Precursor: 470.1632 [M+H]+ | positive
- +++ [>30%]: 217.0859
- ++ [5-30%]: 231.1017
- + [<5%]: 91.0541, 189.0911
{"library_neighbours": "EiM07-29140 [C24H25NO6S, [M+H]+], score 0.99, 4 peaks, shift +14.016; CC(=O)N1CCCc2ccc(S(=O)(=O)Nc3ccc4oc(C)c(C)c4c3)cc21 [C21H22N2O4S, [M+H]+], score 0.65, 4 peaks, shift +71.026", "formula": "C25H27NO6S", "precursor_ion": "C25H28NO6S+", "rdbe": "13", "class": "Carboxylic acids and derivatives", "smiles": "C(SCC(NC(=O)CCc1c(C)c2ccc(OC)c(C)c2oc1=O)C(=O)O)c1ccccc1", "name": "EiM07-20368", "instrument": "Orbitrap ID-X", "collision_energy": "NCE 60%"}
